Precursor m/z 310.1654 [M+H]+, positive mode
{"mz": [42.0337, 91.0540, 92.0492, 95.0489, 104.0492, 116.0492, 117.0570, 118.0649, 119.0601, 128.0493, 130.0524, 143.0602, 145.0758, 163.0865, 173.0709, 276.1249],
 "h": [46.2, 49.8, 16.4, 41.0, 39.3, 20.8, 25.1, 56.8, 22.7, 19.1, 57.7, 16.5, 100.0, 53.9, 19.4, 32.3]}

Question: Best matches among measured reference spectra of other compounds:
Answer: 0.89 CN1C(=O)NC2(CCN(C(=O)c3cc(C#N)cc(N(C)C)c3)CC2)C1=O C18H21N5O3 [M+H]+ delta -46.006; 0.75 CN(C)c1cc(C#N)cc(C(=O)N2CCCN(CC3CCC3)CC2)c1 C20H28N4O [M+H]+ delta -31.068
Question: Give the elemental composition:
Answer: C17H19N5O
Question: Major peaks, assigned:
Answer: 145.0758 C9H9N2+; 130.0524 C8H6N2+; 118.0649 C8H8N+
Question: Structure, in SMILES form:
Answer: Cc1c(NC(=O)c2cc(C#N)cc(N(C)C)c2)n[nH]c1C1CC1
Question: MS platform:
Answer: Orbitrap ID-X
Question: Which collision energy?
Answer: 60% (normalized)
